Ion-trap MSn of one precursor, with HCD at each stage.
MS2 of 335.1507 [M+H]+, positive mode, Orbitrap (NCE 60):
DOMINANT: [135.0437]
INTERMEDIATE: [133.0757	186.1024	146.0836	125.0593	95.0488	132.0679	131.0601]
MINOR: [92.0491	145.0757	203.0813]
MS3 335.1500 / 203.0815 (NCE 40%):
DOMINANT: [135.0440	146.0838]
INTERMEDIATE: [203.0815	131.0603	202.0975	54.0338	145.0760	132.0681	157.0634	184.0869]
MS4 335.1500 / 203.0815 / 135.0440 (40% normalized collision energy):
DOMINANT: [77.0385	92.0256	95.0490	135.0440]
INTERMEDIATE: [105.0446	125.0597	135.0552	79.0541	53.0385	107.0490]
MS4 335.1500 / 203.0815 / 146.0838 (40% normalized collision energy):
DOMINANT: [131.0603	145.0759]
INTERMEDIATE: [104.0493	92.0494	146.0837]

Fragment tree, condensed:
C19H19N4O2+, minus C8H8N2 gives C11H11N2O2+, minus C2HO2 gives C9H10N2+
formula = C19H18N4O2
smiles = COc1ccc(-c2nc(CCn3c(C)nc4ccccc43)no2)cc1
